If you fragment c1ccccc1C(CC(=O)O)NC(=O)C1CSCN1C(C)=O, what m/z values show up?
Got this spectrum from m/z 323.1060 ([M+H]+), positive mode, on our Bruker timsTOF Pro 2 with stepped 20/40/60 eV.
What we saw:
strong (> 30 %): 158.0274, 130.0329, 88.0223 | medium (5–30 %): 131.0498, 107.0496, 79.0551 | weak (≤ 5 %): 281.0971, 149.0597, 133.0437, 106.0659, 103.0547, 77.0392
Collision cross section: 172.6
